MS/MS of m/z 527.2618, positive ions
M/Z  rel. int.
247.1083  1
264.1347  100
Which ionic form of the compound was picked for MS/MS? [2M+H]+. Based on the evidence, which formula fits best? C13H17N3O3. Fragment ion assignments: 264.1347 C13H18N3O3+. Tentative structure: NC(=O)NCc1ccc(C(=O)N2CCOCC2)cc1. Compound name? {[4-(morpholine-4-carbonyl)phenyl]methyl}urea. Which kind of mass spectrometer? Bruker timsTOF Pro 2. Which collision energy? 20 eV. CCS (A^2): 221.9.
